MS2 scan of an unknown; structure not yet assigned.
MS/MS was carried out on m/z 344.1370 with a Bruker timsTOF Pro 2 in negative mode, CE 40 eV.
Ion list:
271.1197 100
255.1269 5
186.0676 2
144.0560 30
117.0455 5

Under [M+HCOO]-, neutral M equals 344.1370 - 44.9982 = 299.1388 Da.
25 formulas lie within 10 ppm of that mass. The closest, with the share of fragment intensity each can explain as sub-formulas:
C12H18FN5O3 -1.9 ppm, 98%
C15H17N5O2 +1.9 ppm, 100%
C10H18ClN9 +4.8 ppm, 98%
The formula C15H17N5O2 best accounts for the observed fragments, at +1.9 ppm and RDBE 10.
Can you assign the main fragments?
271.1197 C14H15N4O2-, loss of C2H3NO2
255.1269 C14H15N4O-, loss of C2H3NO3
144.0560 C8H6N3-, loss of C8H12N2O4
Putative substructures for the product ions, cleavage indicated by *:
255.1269 *C1CCCN(C(=O)c2ccc(-n3cnnc3)cc2)C1
144.0560 *c1ccc(-n2cnnc2)cc1
Pretty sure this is NC(=O)C1CCCN(C(=O)c2ccc(-n3cnnc3)cc2)C1 - formula checks out as C15H17N5O2.
